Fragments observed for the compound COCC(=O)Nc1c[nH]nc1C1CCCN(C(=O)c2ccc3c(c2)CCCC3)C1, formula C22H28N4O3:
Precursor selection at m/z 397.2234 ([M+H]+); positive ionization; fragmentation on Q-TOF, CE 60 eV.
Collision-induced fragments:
30-100% | 91.055 [C7H7+] / 131.086 [C10H11+] / 159.081 [C11H11O+]
5-30% | 115.055 [C9H7+] / 116.063 [C9H8+] / 129.070 [C10H9+]
0-5% | 103.055 [C8H7+]
